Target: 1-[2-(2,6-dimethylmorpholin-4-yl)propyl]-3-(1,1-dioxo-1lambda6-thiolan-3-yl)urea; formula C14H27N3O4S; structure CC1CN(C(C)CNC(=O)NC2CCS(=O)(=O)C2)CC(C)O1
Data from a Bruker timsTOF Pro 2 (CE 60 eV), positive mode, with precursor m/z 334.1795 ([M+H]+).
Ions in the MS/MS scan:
{"mz": [68.0486, 84.0437, 91.0220, 96.0797, 98.0968, 101.0054, 101.0719, 116.1076, 119.0165, 136.0435, 156.1382, 219.0808],
 "int": [3, 9, 15, 4, 34, 8, 5, 8, 54, 100, 12, 7]}
CCS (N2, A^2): 178.6
